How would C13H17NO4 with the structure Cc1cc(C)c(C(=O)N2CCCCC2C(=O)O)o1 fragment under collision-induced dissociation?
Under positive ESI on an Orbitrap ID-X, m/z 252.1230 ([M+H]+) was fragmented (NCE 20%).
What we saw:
84.0805[0.22] = C5H10N+;123.0438[1.00] = C7H7O2+;206.1178[0.17] = C12H16NO2+;252.1235[0.05] = C13H18NO4+
